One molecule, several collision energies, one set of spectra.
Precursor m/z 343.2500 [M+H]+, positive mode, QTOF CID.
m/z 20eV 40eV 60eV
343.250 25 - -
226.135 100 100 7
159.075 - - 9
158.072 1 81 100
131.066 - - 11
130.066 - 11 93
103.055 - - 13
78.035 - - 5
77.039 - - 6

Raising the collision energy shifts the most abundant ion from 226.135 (C14H16N3+) to 158.072 (C9H8N3+).
Main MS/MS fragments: 226.135 C14H16N3+, 158.072 C9H8N3+, 130.066 C9H8N+
Determine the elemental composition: C20H30N4O
Structure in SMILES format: CCCC(C)(O)CNCc1cn(C2CCCC2)nc1-c1ccccn1
